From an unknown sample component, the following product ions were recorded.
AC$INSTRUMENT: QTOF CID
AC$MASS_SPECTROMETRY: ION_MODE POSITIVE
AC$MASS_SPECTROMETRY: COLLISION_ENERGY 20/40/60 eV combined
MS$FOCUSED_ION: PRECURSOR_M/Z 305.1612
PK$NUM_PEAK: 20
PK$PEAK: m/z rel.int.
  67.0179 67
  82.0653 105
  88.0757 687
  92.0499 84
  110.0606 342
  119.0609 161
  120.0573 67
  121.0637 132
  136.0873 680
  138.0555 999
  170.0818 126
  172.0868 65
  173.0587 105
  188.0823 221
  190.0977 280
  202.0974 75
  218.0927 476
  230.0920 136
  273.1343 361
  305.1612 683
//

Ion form [M+H]+; neutral M computed as 305.1612 - 1.0073 = 304.1539.
My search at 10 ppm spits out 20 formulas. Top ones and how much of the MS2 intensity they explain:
C15H20N4O3 +1.3 ppm, 82%
C12H21FN4O4 -2.5 ppm, 64%
C9H21N8O2P +4.7 ppm, 75%
Final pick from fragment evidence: C15H20N4O3, at +1.3 ppm, RDBE 8.
Peak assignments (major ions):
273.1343 C14H17N4O2+, loss of methanol (CH4O)
218.0927 C11H12N3O2+, loss of C4H9NO
190.0977 C10H12N3O+, loss of C5H9NO2
188.0823 C10H10N3O+, loss of C5H11NO2
138.0555 C7H8NO2+, loss of C8H13N3O
136.0873 C7H10N3+, loss of C8H11NO3
119.0609 C7H7N2+, loss of C8H14N2O3
110.0606 C6H8NO+, loss of C9H13N3O2
88.0757 C4H10NO+, loss of C11H11N3O2
Pieces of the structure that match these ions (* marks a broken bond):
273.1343 *CCN1CC(C(=O)Nc2nccnc2C2CC2)CC1=O
218.0927 *C(=O)CC(*)C(=O)Nc1nccnc1C1CC1
138.0555 *CCN1CC(C(*)=O)CC1=O
136.0873 *Nc1nccnc1C1CC1
Annotation: COCCN1CC(C(=O)Nc2nccnc2C2CC2)CC1=O, C15H20N4O3
